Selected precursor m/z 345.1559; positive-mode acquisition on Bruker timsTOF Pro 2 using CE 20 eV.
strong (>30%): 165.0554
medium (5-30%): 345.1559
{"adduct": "[M+H]+", "neutral_mass": "344.1485", "formula": "C17H20N4O4", "smiles": "COc1cccc(C(=O)N2CCN(c3cc(O)ncn3)CC2)c1OC", "name": "6-[4-(2,3-dimethoxybenzoyl)piperazin-1-yl]pyrimidin-4-ol"}
